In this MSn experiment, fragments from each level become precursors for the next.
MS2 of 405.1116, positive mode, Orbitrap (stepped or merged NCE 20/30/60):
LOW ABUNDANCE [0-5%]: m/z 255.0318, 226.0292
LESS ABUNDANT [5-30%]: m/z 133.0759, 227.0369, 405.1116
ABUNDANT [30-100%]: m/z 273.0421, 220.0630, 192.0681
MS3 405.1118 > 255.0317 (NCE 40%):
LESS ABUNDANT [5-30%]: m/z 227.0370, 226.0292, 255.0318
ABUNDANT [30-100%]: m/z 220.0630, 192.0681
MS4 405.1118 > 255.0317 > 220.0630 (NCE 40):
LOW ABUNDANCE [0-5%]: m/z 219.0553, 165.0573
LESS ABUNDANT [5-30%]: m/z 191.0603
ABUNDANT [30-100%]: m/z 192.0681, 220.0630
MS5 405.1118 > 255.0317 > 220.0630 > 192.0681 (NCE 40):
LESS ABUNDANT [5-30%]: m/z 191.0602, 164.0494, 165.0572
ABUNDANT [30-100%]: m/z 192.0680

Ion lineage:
C22H18ClN4O2+ -(C8H10N2O)-> C14H8ClN2O+ -(Cl)-> C14H8N2O+ -(CO)-> C13H8N2+
{"adduct": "[M+H]+", "formula": "C22H17ClN4O2", "smiles": "CC(=O)Nc1ccc(NC(=O)c2nc3ccccn3c2-c2ccc(Cl)cc2)cc1", "name": "3-(4-CHLOROPHENYL)-N-(4-ACETAMIDOPHENYL)IMIDAZO[1,2-A]PYRIDINE-2-CARBOXAMIDE"}
